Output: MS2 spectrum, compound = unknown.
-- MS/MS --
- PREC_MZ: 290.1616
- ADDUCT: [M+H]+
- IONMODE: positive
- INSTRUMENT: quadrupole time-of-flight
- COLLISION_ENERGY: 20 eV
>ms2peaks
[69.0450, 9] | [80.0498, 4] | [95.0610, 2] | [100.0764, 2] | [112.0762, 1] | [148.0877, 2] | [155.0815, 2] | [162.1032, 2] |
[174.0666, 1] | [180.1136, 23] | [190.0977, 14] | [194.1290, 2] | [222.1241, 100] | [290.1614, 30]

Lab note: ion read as [M+H]+, so M = 290.1616 - 1.0073 = 289.1543 Da.
Candidates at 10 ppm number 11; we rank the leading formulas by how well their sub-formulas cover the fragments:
C14H19N5O2 +1.6 ppm, 100%
C9H20ClN9 +4.5 ppm, 96%
C11H20FN5O3 -2.4 ppm, 29%
C12H24N3O3P -4.2 ppm, 27%
C13H23NO6 +6.2 ppm, 19%
Flag: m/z 100.0764 has no C9H20ClN9-derived formula; C14H19N5O2 gives C5H10NO+.
Consensus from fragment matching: C14H19N5O2 (+1.6 ppm error, RDBE 8).
MS2 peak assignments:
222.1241 C11H16N3O2+, loss of C3H4N2
190.0977 C10H12N3O+, loss of C4H8N2O
180.1136 C9H14N3O+, loss of C5H6N2O
80.0498 C5H6N+, loss of C9H14N4O2
69.0450 C3H5N2+, loss of C11H15N3O2
Here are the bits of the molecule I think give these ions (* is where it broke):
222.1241 *C1CC(OC)CN1Cc1nc(C2CC2)no1
190.0977 *C1CC(*)N(Cc2nc(C3CC3)no2)C1
180.1136 *CN1CC(OC)CC1c1ncc[nH]1
69.0450 *c1ncc[nH]1
Record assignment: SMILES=COC1CC(c2ncc[nH]2)N(Cc2nc(C3CC3)no2)C1; formula=C14H19N5O2
